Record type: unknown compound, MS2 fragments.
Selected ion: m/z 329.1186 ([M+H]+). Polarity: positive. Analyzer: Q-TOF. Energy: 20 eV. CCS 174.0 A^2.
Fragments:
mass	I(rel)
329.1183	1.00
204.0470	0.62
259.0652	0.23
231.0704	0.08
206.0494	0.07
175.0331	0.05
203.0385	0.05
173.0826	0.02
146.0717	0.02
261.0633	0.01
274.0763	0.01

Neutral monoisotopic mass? 328.1106. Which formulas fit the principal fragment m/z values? 231.0704 C11H11N4S+, 203.0385 C9H7N4S+. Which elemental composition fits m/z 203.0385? C9H7N4S+. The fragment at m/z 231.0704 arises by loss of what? C4H6N2O. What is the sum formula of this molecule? C15H16N6OS. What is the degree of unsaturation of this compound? 11. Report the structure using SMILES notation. CCc1noc(C(C)Sc2nnc3n(C)c4ccccc4n23)n1.
